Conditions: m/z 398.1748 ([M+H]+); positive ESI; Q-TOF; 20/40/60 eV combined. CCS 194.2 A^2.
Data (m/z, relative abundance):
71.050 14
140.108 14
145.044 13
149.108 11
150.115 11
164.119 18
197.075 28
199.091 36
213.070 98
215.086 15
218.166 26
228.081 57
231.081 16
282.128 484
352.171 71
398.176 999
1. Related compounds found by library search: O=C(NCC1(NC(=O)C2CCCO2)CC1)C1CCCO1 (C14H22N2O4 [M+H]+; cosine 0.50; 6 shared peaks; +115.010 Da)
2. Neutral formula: C18H27N3O5S
3. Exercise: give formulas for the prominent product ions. 352.171 C17H26N3O3S+, 282.128 C13H20N3O2S+
4. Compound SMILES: CCc1nc(S(=O)(=O)N2CCC(C3CCCO3)C2C(=O)O)cn1CC1CC1
